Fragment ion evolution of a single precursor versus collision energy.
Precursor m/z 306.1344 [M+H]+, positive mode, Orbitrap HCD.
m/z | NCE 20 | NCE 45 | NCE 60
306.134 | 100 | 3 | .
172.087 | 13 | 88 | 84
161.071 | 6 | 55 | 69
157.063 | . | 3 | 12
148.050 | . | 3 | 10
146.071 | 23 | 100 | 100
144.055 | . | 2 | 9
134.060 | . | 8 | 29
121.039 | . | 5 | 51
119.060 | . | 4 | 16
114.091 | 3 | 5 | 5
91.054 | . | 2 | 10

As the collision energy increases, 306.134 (C17H16N5O+) gives way to 146.071 (C8H8N3+) as the dominant ion.
Annotate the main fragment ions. 172.087 C10H10N3+; 161.071 C9H9N2O+; 157.063 C9H7N3+; 146.071 C8H8N3+; 119.060 C7H7N2+
Anyone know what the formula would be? C17H15N5O
Proper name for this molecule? 6-[4-(1,3-benzoxazol-2-yl)piperazin-1-yl]pyridine-3-carbonitrile
Translate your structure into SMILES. N#Cc1ccc(N2CCN(c3nc4ccccc4o3)CC2)nc1
